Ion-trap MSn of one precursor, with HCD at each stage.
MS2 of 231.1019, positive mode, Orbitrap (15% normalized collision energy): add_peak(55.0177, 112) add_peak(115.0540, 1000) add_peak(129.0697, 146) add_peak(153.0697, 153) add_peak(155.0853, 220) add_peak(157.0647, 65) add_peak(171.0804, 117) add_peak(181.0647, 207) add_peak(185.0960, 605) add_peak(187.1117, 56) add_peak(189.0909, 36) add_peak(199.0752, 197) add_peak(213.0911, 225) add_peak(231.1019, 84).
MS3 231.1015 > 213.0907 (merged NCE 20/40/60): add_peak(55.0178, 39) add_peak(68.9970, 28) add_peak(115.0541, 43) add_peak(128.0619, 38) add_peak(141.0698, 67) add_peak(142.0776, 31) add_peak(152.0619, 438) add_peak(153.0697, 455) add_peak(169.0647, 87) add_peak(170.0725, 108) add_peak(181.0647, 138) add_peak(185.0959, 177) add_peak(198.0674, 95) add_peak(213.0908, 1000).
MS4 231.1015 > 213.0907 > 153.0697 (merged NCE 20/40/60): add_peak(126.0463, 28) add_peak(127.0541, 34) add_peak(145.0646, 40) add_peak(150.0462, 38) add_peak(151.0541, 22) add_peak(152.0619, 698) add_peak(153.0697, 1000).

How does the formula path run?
C14H15O3+ -(H2O)-> C14H13O2+ -(C2H4O2)-> C12H9+
- Which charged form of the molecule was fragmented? [M+H]+
- What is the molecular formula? C14H14O3
- Natural-product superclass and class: Shikimates and Phenylpropanoids; Styrylpyrones
- Inferred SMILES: COC1=CC(=O)OC(C=Cc2ccccc2)C1
- Compound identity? Kawain
